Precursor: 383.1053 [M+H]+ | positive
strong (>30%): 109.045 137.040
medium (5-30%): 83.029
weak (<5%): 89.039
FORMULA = C15H18F4N2O3S
FRAGMENTS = 137.040 C8H6FO+; 109.045 C7H6F+
SMILES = C1C(S(=O)(=O)N(C)C)C(C(F)(F)F)CN1C(=O)c1cccc(F)c1C
INSTRUMENT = Bruker timsTOF Pro 2
COLLISION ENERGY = 60 eV
CCS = 175.3
